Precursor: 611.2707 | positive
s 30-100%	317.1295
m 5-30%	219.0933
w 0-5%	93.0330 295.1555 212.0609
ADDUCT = [2M+Na]+
NEUTRAL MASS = 294.1402
FORMULA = C15H22N2O2S
FRAGMENTS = 317.1295 C15H22N2NaO2S+, 219.0933 C10H16N2NaS+
SMILES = Cc1nc(C2CCCN(CC3(C(=O)O)CC3)C2)sc1C
INSTRUMENT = Bruker timsTOF Pro 2
COLLISION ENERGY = 20/40/60 eV combined
CCS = 239.0
